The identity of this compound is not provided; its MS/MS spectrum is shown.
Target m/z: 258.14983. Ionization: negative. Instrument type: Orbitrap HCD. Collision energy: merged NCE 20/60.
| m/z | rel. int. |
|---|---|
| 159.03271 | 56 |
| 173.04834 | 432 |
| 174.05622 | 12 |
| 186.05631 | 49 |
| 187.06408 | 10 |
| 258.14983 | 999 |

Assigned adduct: [M-H]-. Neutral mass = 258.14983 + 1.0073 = 259.1571 Da.
5 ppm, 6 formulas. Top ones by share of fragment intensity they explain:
C16H21NO2 -0.5 ppm, 100%
C6H19F2N7O2 +1.1 ppm, 2%
C11H22ClN5 +2.8 ppm, 0%
Formula C16H21NO2 matches the most product ion signal (-0.5 ppm, 7 rings plus double bonds).
What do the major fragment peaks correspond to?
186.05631 C11H8NO2-, loss of C5H12
173.04834 C10H7NO2-, loss of C6H13
159.03271 C9H5NO2-, loss of C7H15
Interpreted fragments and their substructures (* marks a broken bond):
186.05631 *CCc1[nH]c2ccccc2c(=O)c1O
173.04834 *Cc1[nH]c2ccccc2c(=O)c1O
159.03271 *c1[nH]c2ccccc2c(=O)c1O
Structural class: Organoheterocyclic compounds / Quinolines and derivatives
Genus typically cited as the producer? Pseudomonas
Output: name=2-HEPTYL-3-HYDROXY-4-QUINOLONE; formula=C16H21NO2; smiles=CCCCCCCc1[nH]c2ccccc2c(=O)c1O
